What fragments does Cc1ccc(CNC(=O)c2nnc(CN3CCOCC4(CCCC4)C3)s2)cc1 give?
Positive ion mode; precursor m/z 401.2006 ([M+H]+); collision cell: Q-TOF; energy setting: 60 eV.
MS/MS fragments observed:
S [above 30% of base peak]: m/z 168.1393 [C10H18NO+]
M [5-30%]: m/z 72.0813 [C4H10N+] / 86.0604 [C4H8NO+] / 100.0762 [C5H10NO+] / 81.0704 [C6H9+] / 95.0861 [C7H11+] / 99.0682 / 88.0762 [C4H10NO+]
Ion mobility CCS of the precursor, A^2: 208.8
